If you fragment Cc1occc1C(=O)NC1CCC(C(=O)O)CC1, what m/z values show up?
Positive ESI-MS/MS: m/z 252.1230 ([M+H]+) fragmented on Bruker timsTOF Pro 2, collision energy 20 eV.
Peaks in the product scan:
109.029 = 1000, 126.055 = 270, 252.123 = 208, 126.092 = 79, 81.071 = 56, 206.118 = 53, 234.112 = 29
CCS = 157.9
